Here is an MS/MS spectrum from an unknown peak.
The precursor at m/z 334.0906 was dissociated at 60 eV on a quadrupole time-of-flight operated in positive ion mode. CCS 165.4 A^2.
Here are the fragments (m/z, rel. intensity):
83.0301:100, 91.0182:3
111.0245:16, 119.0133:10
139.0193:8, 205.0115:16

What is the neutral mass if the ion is [M+H]+? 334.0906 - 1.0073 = 333.0833 Da.
10 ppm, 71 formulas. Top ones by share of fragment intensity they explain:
C17H16FNO3S -0.5 ppm, 100%
C15H10F3N5O -1.3 ppm, 100%
C14H14F3NO5 +2.8 ppm, 100%
C10H13F2N7O2S +4.1 ppm, 100%
C12H11F4N5O2 -4.7 ppm, 100%
Candidates C14H14F3NO5 and C15H10F3N5O explain the spectrum equally; C14H14F3NO5 is correct (+2.8 ppm, RDBE 7).
Formulas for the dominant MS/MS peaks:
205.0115 C8H4F3O3+, loss of C6H11NO2
139.0193 C7H4FO2+, loss of C7H11F2NO3
119.0133 C7H3O2+, loss of C7H12F3NO3
Structural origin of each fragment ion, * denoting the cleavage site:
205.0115 *C(=O)c1cccc(O)c1OC(F)(F)F
119.0133 *C(=O)c1cccc(O)c1*
Result: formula C14H14F3NO5, SMILES COC(=O)C1(CNC(=O)c2cccc(O)c2OC(F)(F)F)CC1
